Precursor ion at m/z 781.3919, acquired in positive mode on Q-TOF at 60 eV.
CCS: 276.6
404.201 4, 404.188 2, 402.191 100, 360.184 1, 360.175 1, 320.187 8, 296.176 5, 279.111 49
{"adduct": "[2M+Na]+", "formula": "C21H25N5O2", "smiles": "Cc1ccc(-n2nc(C(=O)N(C)CCc3noc(C)n3)c3c2CCC3)c(C)c1"}
